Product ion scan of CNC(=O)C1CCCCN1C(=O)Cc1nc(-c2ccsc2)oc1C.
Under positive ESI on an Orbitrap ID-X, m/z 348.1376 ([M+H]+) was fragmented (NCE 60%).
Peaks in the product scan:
[206.0272, 3]
[178.0321, 32]
[110.9896, 4]
[110.0597, 13]
[110.0056, 11]
[84.0804, 100]
[56.0492, 5]
